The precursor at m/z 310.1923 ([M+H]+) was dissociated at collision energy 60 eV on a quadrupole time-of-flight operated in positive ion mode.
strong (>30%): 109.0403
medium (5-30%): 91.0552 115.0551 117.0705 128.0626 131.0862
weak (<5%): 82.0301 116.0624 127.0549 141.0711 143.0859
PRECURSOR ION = C19H24N3O+
DIAGNOSTIC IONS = 91.0552 = benzyl/tropylium
FORMULA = C19H23N3O
SMILES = Cn1cc(C(=O)N2CCCC3(CCCc4ccccc43)C2)cn1
